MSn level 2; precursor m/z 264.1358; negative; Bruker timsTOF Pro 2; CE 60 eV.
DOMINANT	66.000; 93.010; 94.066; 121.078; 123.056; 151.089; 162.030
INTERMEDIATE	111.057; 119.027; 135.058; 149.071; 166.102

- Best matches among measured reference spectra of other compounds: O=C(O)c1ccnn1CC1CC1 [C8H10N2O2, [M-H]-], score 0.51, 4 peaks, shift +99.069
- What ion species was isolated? [M-H]-
- Neutral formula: C13H19N3O3
- Functional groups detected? carboxylic acid, amide, pyrazole
- Annotated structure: n1(CC2CC2)cc(C(=O)N(CC)C(C)C(=O)O)cn1
